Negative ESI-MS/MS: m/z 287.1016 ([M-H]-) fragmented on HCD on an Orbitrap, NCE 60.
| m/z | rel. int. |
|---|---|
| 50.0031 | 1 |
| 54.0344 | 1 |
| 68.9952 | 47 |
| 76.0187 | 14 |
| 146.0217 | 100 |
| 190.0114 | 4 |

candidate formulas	C14H19F2O2P (-0.7 ppm), C8H21N2O7P (+0.8 ppm), C13H15F3N2O2 (+1.1 ppm), C11H20F3O3P (-4.6 ppm); 18 CHNOPSFCl formulas within 5 ppm
formula	C13H15F3N2O2
precursor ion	C13H14F3N2O2-
groups	amide, pyridine, trifluoromethyl
smiles	O=C(NCC1CCCOC1)c1ccc(C(F)(F)F)nc1
